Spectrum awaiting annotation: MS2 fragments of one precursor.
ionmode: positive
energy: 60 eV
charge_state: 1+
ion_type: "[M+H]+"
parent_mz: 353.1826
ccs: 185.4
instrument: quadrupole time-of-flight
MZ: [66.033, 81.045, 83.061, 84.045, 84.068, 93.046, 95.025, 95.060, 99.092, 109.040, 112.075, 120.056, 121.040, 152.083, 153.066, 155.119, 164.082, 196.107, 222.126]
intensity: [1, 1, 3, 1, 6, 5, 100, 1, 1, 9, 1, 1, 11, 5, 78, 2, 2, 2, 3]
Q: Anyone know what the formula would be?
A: C16H24N4O5
Q: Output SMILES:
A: COCCn1ccc(C(=O)N2CCN(C3(C(=O)O)CCOC3)CC2)n1
